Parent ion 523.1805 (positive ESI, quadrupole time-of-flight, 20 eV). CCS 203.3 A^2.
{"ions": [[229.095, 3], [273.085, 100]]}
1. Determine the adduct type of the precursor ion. [2M+Na]+
2. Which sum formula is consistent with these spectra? C12H14N2O4
3. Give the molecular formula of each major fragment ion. 273.085 C12H14N2NaO4+; 229.095 C11H14N2NaO2+
4. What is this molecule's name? 4-{[(oxolan-2-yl)methyl]carbamoyl}pyridine-2-carboxylic acid
5. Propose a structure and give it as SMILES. O=C(NCC1CCCO1)c1ccnc(C(=O)O)c1
